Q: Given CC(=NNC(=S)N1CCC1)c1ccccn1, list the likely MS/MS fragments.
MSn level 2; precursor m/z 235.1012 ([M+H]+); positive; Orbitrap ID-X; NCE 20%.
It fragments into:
major, over 30% | 178.043
moderate, 5 to 30% | 58.065, 79.041, 100.021, 120.068, 190.043, 218.075, 235.102
